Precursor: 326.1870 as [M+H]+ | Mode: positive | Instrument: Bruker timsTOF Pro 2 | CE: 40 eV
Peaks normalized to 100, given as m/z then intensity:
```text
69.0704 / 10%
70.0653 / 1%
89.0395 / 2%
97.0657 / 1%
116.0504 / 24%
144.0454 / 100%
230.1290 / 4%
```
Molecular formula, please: C19H23N3O2. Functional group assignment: amide, benzene ring, indole, pyrrolidine. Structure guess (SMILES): O=C(NC1CCN(C(=O)C2CCCC2)C1)c1cccc2cc[nH]c12.
